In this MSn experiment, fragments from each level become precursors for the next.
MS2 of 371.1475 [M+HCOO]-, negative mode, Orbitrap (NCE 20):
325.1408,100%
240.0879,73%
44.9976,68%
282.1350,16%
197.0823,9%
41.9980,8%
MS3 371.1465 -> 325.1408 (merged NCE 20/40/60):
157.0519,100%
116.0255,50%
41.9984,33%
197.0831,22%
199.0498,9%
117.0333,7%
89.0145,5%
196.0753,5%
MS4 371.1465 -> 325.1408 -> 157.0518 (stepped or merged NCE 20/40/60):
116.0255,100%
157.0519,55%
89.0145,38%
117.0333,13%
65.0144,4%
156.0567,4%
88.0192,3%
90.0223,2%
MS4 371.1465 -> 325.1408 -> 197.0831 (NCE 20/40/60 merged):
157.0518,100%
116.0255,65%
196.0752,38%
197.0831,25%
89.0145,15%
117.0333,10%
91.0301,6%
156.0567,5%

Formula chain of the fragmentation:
C17H19N6O4- -(CH2O2)-> C16H17N6O2- -(C8H12N2O2)-> C8H5N4-
C17H19N6O4- -(CH2O2)-> C16H17N6O2- -(C5H8N2O2)-> C11H9N4-
{"formula": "C16H18N6O2", "smiles": "c1(-c2ccn3c(CC(=O)NC(C)C)nnc3c2)nc(C2CC2)no1", "name": "2-[7-(3-CYCLOPROPYL-1,2,4-OXADIAZOL-5-YL)-[1,2,4]TRIAZOLO[4,3-A]PYRIDIN-3-YL]-N-(PROPAN-2-YL)ACETAMIDE"}
